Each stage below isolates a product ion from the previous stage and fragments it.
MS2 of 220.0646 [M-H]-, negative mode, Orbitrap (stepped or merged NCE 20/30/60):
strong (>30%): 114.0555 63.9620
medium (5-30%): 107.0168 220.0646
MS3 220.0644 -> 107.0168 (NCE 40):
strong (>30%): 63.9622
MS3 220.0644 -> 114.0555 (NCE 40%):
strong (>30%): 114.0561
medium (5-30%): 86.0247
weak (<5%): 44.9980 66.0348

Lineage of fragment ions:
C8H14NO4S- -(C5H7NO2)-> C3H7O2S-
C8H14NO4S- -(C3H6O2S)-> C5H8NO2-
Formula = C8H15NO4S
Smiles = CCCS(=O)(=O)N1CCCC1C(=O)O
